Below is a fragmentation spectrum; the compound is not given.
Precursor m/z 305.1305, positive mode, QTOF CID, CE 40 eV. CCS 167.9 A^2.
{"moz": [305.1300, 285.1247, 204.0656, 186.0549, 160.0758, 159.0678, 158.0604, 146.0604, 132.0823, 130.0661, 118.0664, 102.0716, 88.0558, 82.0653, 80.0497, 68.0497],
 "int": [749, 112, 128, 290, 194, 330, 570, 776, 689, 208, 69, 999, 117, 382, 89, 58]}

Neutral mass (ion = [M+H]+): 305.1305 - 1.0073 = 304.1232 Da.
formula_candidates=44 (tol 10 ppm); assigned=C16H17FN2O3; error=+3.0 ppm; rdbe=9
Product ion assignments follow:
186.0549 C11H8NO2+, loss of C5H10FNO
159.0678 C10H9NO+, loss of C6H9FNO2
158.0604 C10H8NO+, loss of C6H10FNO2
146.0604 C9H8NO+, loss of C7H10FNO2
132.0823 C6H11FNO+, loss of C10H7NO2
102.0716 C5H9FN+, loss of C11H9NO3
82.0653 C5H8N+, loss of C11H10FNO3
Which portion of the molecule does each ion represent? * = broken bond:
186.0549 *C(=O)Cn1ccc(=O)c2ccccc21
159.0678 *Cn1ccc(=O)c2ccccc21
158.0604 *Cn1ccc(=O)c2ccccc21
146.0604 *n1ccc(=O)c2ccccc21
The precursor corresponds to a C16H17FN2O3 species with structure C1C(F)CC(CO)N1C(=O)Cn1ccc(=O)c2ccccc21.
